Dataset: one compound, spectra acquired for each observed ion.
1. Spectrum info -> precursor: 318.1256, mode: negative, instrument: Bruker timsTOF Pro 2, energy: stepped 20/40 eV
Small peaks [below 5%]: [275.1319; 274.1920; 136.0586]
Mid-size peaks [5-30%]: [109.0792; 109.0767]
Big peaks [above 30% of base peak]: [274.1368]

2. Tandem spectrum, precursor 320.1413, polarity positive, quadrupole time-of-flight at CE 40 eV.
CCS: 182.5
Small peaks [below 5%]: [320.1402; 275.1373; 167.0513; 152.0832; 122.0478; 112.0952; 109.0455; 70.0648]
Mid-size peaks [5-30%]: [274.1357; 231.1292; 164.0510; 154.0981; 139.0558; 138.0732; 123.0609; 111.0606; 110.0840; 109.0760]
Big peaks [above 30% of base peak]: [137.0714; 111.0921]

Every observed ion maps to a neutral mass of 319.1329 from 318.1256 as [M-H]-; 319.1340 from 320.1413 as [M+H]+.
{"formula": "C16H18FN3O3", "fragments": "from the [M-H]- precursor, 136.0586 C8H7FN-; 109.0767 C6H9N2-", "smiles": "Cc1cc(C(NC(=O)c2c(C)nn(C)c2C)C(=O)O)ccc1F", "name": "2-(4-fluoro-3-methylphenyl)-2-[(1,3,5-trimethyl-1H-pyrazol-4-yl)formamido]acetic acid"}
